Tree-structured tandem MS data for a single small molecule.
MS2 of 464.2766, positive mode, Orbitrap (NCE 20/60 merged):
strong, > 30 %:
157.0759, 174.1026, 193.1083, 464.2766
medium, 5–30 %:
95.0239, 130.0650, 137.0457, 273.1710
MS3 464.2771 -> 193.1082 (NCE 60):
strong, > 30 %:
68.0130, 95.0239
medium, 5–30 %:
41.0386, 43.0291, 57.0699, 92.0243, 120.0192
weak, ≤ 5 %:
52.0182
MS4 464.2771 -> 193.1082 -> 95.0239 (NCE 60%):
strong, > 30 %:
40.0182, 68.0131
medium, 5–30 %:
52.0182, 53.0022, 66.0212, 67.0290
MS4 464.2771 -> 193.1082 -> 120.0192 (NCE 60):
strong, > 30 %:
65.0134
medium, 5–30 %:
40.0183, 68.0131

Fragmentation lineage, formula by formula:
C25H34N7O2+ -(C16H21N3O)-> C9H13N4O+
State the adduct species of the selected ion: [M+H]+
Molecular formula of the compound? C25H33N7O2
Ontology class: Organoheterocyclic compounds > Azoles > Imidazoles
Resolved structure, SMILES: CCCCNc1ncc(C(=O)NCc2ccc(-n3ccnc3)cc2)c(NC2CCC(O)CC2)n1
